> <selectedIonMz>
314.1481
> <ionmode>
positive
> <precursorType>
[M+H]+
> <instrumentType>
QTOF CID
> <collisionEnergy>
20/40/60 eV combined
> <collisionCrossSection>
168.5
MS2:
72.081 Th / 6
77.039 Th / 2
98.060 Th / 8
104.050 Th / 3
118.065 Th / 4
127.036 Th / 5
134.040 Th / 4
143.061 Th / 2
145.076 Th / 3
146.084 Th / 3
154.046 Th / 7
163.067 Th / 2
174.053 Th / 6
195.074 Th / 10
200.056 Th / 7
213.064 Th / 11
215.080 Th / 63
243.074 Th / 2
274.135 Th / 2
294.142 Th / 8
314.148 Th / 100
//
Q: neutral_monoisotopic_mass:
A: 313.1402
Q: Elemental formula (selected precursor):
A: C15H19F3N3O+
Q: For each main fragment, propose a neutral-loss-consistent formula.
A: 294.142 C15H18F2N3O+; 215.080 C10H10F3N2+; 213.064 C10H8F3N2+; 200.056 C9H7F3N2+; 98.060 C5H8NO+
Q: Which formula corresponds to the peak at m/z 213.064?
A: C10H8F3N2+
Q: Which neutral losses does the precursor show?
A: FH (hydrogen fluoride) to 294.142
Q: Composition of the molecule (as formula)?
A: C15H18F3N3O
Q: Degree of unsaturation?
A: 7
Q: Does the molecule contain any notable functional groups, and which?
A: amide, pyrrolidine, pyrimidine, trifluoromethyl
Q: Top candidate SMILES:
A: Cc1nc2c(c(C(F)(F)F)n1)CC(C(=O)N1CCCC1)CC2
Q: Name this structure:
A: 2-methyl-6-(pyrrolidine-1-carbonyl)-4-(trifluoromethyl)-5,6,7,8-tetrahydroquinazoline
